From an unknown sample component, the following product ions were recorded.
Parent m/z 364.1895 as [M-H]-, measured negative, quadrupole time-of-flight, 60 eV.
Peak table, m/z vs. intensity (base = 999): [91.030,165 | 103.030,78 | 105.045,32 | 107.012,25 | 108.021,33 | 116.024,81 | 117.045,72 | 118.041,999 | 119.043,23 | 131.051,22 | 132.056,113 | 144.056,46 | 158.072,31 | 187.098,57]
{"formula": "C19H23N7O", "smiles": "CC(C1CC1)n1cc(NC(=O)N2CCN(c3ccc(C#N)cn3)CC2)cn1"}
